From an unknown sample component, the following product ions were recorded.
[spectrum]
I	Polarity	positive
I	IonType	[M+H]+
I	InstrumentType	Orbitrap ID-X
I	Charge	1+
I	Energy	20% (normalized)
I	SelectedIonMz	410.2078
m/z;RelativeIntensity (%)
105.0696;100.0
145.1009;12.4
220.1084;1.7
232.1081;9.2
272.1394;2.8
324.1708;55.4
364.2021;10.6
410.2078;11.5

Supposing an [M+H]+ ion, M works out to 410.2078 - 1.0073 = 409.2005 Da.
Accurate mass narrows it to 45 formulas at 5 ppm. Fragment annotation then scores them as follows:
C16H27N9O2S -0.8 ppm, 100%
C23H27N3O4 +0.9 ppm, 100%
C18H28ClN7O2 +3.0 ppm, 100%
Tie-break: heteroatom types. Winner C23H27N3O4 (+0.9 ppm, RDBE 12); runner-up C16H27N9O2S needs more element kinds.
Observed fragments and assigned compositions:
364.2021 C22H26N3O2+, loss of formic acid (or H2O + CO) (CH2O2)
324.1708 C19H22N3O2+, loss of C4H6O2
232.1081 C12H14N3O2+, loss of C11H14O2
145.1009 C11H13+, loss of C12H15N3O4
105.0696 C8H9+, loss of C15H19N3O4
Formula C23H27N3O4 - structure Cc1ccc(Cn2nc(CCCc3ccc(OC(C)(C)C(=O)O)cc3)[nH]c2=O)cc1.
